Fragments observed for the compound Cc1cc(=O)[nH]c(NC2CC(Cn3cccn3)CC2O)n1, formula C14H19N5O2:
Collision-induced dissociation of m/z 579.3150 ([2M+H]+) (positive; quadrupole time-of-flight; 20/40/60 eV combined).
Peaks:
INTENSE [> 30 %]: m/z 290.161 [C14H20N5O2+]
MODERATE [5–30 %]: m/z 126.066 [C5H8N3O+]
FAINT [≤ 5 %]: m/z 158.096
